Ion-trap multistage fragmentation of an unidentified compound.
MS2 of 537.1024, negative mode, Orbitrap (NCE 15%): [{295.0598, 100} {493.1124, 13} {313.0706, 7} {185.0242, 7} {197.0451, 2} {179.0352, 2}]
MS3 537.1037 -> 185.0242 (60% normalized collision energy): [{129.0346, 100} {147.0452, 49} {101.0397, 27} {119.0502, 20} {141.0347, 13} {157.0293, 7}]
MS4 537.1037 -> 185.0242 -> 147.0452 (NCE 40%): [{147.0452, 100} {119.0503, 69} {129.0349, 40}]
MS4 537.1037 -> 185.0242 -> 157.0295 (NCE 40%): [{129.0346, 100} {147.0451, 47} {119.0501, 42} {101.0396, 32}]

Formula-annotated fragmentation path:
C27H21O12- -(C16H16O9)-> C11H5O3- -(CO)-> C10H5O2-
Question: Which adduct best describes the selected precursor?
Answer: [M-H]-
Question: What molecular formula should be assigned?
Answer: C27H22O12
Question: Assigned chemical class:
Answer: Phenylpropanoids and polyketides / 2-arylbenzofuran flavonoids
Question: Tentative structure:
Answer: O=C(O)C=Cc1ccc(O)c2c1C(C(=O)OC(Cc1ccc(O)c(O)c1)C(=O)O)C(c1ccc(O)c(O)c1)O2
